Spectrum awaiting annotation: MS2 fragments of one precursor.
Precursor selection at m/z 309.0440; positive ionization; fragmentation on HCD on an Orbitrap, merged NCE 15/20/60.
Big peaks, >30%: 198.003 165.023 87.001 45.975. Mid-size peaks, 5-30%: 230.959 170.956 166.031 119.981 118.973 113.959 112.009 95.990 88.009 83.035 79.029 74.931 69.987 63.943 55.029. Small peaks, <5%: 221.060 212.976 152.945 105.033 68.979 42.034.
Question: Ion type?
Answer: [M+H]+
Question: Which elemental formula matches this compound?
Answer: C8H8N10S2
Question: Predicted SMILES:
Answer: Cn1nnnc1Sc1ccc(Sc2nnnn2C)nn1
Question: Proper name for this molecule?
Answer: 3,6-bis[(1-methyl-1H-tetraazol-5-yl)sulfanyl]pyridazine
